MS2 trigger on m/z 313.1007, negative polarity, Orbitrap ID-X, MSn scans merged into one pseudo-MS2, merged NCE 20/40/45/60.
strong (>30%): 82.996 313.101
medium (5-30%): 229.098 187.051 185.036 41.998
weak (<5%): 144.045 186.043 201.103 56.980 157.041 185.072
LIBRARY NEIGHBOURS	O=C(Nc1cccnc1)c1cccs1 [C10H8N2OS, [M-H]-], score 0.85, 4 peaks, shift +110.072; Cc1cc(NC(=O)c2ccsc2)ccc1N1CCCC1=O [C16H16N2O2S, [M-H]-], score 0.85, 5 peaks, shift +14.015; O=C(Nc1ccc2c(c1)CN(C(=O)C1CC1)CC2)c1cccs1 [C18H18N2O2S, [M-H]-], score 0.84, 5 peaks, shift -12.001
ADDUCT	[M-H]-
CANDIDATE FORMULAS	C14H16F2N2O4 (+0.5 ppm), C9H22N4O4S2 (-0.9 ppm), C17H18N2O2S (-2.9 ppm), C11H17F3N2O5 (-3.1 ppm); 27 CHNOPSFCl formulas within 5 ppm
FORMULA	C17H18N2O2S
FRAGMENTS	229.098 C13H13N2O2-; 187.051 C10H7N2O2-; 82.996 C4H3S-
DIAGNOSTIC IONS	41.998 = cyanate
SMILES	CCCN1C(=O)CCc2cc(NC(=O)c3cccs3)ccc21
